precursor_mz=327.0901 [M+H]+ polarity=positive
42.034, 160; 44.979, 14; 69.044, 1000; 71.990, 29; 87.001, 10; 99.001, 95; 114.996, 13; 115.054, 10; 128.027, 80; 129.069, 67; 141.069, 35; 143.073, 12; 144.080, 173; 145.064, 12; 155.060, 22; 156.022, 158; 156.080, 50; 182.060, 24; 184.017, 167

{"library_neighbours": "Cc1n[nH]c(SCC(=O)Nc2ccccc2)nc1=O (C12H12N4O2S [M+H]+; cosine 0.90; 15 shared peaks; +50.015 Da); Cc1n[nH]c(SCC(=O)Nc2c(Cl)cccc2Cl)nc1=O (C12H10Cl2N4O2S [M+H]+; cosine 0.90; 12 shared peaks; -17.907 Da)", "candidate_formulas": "C11H20ClF4O2P (+0.8 ppm), C9H11FN10OS (+1.9 ppm), C17H15N2O3P (+2.4 ppm), C16H14N4O2S (-2.8 ppm), C9H14N10S2 (-4.9 ppm); 41 CHNOPSFCl formulas within 5 ppm", "formula": "C16H14N4O2S", "fragments": "184.017 C6H6N3O2S+; 156.022 C5H6N3OS+; 144.080 C10H10N+; 128.027 C4H6N3S+; 42.034 C2H4N+", "smiles": "Cc1n[nH]c(SCC(=O)Nc2ccc3ccccc3c2)nc1=O", "instrument": "Orbitrap ID-X", "collision_energy": "NCE 60%"}
